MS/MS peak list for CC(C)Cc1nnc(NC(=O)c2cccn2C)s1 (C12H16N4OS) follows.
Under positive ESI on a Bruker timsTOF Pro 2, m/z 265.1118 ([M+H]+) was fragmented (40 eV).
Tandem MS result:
strong (>30%): 108.046 [C6H6NO+]
medium (5-30%): 80.051 [C5H6N+] 184.055 [C7H10N3OS+]
weak (<5%): 142.008 [C4H4N3OS+]
Ion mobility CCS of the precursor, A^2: 162.2
